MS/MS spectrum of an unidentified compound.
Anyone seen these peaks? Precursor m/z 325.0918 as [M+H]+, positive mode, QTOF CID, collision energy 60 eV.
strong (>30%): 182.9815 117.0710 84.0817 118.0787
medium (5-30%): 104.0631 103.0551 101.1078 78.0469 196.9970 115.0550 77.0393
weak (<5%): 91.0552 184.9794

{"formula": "C15H21BrN2O", "groups": "amide, primary amine, benzene ring, pyrrolidine, aryl bromide", "smiles": "Cc1cc(CCC(=O)N2CCC(CN)C2)ccc1Br"}
